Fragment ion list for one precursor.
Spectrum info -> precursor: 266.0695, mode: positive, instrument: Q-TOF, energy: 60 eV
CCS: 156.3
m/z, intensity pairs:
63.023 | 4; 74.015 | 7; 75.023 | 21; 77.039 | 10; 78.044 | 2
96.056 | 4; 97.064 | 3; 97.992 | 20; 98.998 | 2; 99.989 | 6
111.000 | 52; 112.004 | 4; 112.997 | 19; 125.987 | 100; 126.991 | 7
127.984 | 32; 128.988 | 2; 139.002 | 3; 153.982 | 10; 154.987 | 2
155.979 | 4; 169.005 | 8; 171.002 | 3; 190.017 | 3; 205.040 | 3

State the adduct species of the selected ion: [M+H]+. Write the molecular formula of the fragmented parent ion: C12H13ClN3O2+. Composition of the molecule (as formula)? C12H12ClN3O2. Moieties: amide; methoxy; benzene ring; pyrazole; aryl chloride. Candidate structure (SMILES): Clc1ccc(OC)c(C(=O)Nc2ccn(C)n2)c1.
